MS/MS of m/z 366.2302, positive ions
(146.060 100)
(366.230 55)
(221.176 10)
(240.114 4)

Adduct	[M+H]+
Neutral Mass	365.2216
Candidate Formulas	C19H32N3O2P (-0.8 ppm), C21H27N5O (+3.7 ppm), C13H31N7O3S (+5.5 ppm), C18H37ClNO2P (-5.8 ppm), C16H27F4N5 (+7.3 ppm); 24 CHNOPSFCl formulas within 10 ppm
Formula	C21H27N5O
Groups	amide, secondary amine, aniline nitrogen, benzene ring, piperidine, imidazole
Smiles	c1(C(=O)N(Cc2nccn2C)C2CC23CCNCC3)ccc2c(c1)CCN2
Instrument	Bruker timsTOF Pro 2
Collision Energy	20 eV
Ccs	191.4
